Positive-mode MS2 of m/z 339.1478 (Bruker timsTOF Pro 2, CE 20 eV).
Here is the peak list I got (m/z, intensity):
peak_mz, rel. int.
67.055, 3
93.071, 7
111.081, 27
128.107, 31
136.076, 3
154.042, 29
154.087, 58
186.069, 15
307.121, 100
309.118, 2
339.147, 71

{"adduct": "[M+H]+", "formula": "C17H23ClN2O3", "smiles": "COC(CNC(=O)N1C2CCC1C(CO)C2)c1cccc(Cl)c1"}
